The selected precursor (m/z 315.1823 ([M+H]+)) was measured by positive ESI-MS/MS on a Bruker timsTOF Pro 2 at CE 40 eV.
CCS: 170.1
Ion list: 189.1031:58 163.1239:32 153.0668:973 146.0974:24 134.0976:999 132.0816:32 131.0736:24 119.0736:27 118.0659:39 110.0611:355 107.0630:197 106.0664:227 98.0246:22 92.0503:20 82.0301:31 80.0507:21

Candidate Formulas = C9H24ClFN8O (+1.5 ppm), C17H22N4O2 (+2.4 ppm), C16H26O6 (+6.6 ppm); 28 CHNOPSFCl formulas within 10 ppm
Formula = C17H22N4O2
Groups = urea, pyridine
Smiles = Cc1cc(CCNC(=O)N2CC(C)(C)C2c2cccnc2)on1
